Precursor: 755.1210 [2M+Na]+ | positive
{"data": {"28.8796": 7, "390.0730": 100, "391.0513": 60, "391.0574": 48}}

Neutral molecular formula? C16H16Cl2N4O2. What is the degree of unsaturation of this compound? 10. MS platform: Bruker timsTOF Pro 2. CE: 40 eV. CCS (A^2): 248.1.
